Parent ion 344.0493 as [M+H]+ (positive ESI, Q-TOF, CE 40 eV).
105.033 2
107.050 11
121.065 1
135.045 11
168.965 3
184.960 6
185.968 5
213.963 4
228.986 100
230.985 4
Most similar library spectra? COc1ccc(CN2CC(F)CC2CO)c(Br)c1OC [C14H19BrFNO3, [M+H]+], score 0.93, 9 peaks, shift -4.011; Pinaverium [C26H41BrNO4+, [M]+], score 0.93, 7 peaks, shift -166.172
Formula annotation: C14H18BrNO4
What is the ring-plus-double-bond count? 6
Top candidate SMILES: COc1ccc(CN2CCCC2C(=O)O)c(Br)c1OC
